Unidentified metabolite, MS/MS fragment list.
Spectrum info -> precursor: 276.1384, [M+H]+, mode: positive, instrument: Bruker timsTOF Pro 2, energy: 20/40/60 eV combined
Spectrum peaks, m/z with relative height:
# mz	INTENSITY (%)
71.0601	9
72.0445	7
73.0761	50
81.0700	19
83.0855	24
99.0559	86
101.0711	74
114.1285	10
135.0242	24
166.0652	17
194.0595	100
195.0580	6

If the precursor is [M+H]+, then M = 276.1384 - 1.0073 = 275.1311 Da.
Taking C11H21N3O3S from the 17 candidates at 10 ppm (+2.8 ppm error, RDBE 3).
So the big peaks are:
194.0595 C5H12N3O3S+, loss of C6H10
166.0652 C4H12N3O2S+, loss of C7H10O
101.0711 C4H9N2O+, loss of C7H13NO2S
99.0559 C4H7N2O+, loss of C7H15NO2S
83.0855 C6H11+, loss of C5H11N3O3S
81.0700 C6H9+, loss of C5H13N3O3S
73.0761 C3H9N2+, loss of C8H13NO3S
Structural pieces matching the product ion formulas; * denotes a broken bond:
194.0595 *N(C)S(=O)(=O)N1CCNC(=O)C1
101.0711 *N1CCNC(=O)C1
99.0559 *N1CCNC(=O)C1
83.0855 *C1CCCCC1
Compound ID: N-cyclohexyl-N-methyl-3-oxopiperazine-1-sulfonamide; molecular formula C11H21N3O3S; SMILES CN(C1CCCCC1)S(=O)(=O)N1CCNC(=O)C1
